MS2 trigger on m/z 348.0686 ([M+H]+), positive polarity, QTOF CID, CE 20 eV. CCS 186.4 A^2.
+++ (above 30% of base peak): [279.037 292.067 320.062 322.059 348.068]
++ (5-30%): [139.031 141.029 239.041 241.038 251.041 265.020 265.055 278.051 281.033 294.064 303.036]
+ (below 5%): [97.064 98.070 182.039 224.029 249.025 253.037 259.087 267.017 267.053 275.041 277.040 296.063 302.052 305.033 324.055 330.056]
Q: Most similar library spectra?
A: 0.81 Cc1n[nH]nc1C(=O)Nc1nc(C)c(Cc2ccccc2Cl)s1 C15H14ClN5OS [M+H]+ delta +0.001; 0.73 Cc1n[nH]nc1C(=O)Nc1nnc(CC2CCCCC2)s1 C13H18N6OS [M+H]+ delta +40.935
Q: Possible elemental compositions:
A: C15H14ClN5OS (+1.6 ppm), C9H15F6NO4S (-3.7 ppm), C7H13Cl2F2N9O (+7.2 ppm); 101 CHNOPSFCl formulas within 10 ppm
Q: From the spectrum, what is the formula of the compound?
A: C15H14ClN5OS
Q: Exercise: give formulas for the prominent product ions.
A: 265.020 C12H10ClN2OS+; 239.041 C11H12ClN2S+; 139.031 C8H8Cl+
Q: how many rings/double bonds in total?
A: 11
Q: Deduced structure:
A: Cc1cccc(Cc2cnc(NC(=O)c3n[nH]nc3C)s2)c1Cl
